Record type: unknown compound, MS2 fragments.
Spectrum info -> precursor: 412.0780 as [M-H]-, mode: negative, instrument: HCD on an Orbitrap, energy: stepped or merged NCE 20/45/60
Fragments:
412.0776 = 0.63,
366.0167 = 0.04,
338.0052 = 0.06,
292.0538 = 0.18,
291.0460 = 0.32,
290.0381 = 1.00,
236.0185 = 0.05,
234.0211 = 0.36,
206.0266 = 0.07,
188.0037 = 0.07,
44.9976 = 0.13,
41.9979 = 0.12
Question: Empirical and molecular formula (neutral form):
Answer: C20H19N3O3S2
Question: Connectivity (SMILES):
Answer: CC(C)(C)S(=O)(=O)c1cc2c(Nc3ccc4scnc4c3)ccnc2cc1O
